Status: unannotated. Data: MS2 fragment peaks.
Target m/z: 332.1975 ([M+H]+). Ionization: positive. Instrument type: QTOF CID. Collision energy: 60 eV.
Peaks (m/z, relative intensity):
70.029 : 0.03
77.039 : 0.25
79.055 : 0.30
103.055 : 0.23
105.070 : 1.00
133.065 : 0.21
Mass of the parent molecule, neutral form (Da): 331.1896. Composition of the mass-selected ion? C18H26N3O3+. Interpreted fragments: 105.070 C8H9+, 103.055 C8H7+, 77.039 C6H5+. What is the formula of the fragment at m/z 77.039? C6H5+. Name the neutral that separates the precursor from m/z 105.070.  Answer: C10H17N3O3. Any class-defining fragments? 77.039 = phenyl. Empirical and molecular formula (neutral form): C18H25N3O3. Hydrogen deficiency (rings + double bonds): 8. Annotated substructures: amide, urea, benzene ring, piperazine, morpholine. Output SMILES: Cc1cc(C)cc(C(=O)N2CCN(C(=O)N3CCOCC3)CC2)c1. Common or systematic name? 4-[4-(3,5-dimethylbenzoyl)piperazine-1-carbonyl]morpholine.
